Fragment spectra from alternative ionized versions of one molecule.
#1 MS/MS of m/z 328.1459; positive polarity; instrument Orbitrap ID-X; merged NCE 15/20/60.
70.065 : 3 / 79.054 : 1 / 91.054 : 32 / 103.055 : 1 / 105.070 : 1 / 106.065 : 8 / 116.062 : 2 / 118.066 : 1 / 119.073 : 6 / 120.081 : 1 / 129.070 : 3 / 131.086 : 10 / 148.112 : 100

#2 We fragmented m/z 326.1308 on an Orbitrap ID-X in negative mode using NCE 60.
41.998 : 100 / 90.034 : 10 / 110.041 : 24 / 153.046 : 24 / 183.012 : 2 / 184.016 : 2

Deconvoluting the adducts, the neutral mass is 327.1386 from 328.1459 as [M+H]+; 327.1381 from 326.1308 as [M-H]-.
FORMULA: C18H18FN3O2
FRAGMENTS: from the [M+H]+ precursor, 148.112 C10H14N+, 131.086 C10H11+, 119.073 C8H9N+, 91.054 C7H7+
SMILES: NC(=O)c1cc(NC(=O)NC2(Cc3ccccc3)CC2)ccc1F
